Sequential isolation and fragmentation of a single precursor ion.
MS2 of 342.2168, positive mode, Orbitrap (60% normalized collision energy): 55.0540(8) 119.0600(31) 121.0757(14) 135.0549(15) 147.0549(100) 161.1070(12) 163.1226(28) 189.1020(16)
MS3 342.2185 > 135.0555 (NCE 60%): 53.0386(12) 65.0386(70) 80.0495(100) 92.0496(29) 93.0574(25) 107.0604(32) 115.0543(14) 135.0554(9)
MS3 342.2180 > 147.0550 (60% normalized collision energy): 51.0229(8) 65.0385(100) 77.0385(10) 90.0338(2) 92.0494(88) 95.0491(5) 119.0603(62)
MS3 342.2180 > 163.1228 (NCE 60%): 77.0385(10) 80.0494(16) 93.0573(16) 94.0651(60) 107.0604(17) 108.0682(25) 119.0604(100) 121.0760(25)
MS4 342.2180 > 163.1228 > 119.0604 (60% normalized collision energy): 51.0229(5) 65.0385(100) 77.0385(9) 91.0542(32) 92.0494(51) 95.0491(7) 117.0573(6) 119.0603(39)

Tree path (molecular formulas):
C20H28N3O2+ -(C13H21NO)-> C7H7N2O+
C20H28N3O2+ -(C12H21NO)-> C8H7N2O+
C20H28N3O2+ -(C10H13NO2)-> C10H15N2+ -(C3H8)-> C7H7N2+
Adduct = [M+H]+
Formula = C20H27N3O2
Smiles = O=C(Nc1ccccc1N1CCCC1)NC1C2CCOC2C12CCC2
